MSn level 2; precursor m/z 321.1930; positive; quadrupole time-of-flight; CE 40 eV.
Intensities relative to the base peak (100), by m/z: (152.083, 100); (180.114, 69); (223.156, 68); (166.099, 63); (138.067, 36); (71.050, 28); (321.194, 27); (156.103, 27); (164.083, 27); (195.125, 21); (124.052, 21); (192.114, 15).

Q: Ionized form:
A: [M+H]+
Q: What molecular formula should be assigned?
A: C16H24N4O3
Q: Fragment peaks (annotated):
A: 223.156 C11H19N4O+, 180.114 C9H14N3O+, 152.083 C7H10N3O+
Q: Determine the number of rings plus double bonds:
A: 7
Q: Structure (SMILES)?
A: C1COC(C(=O)N2CCCN(c3nccc(OCC)n3)CC2)C1
